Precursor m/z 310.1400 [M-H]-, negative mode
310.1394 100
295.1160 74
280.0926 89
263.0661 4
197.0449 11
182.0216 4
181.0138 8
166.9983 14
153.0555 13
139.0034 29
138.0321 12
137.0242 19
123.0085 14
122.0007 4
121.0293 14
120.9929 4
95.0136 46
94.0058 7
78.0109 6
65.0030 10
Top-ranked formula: C14H21N3O5. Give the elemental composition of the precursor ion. C14H20N3O5-. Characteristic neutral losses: CH3 (a methyl radical) to 295.1160. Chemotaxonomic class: Benzoic acids and derivatives. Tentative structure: O(C)c1cc(C(=O)OCCCCN=C(N)N)cc(OC)c1O. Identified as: Leonurine. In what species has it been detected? Leonurus sibiricus. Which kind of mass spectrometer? Orbitrap ID-X, MSn scans merged into one pseudo-MS2. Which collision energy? merged NCE 20/30/40/60.
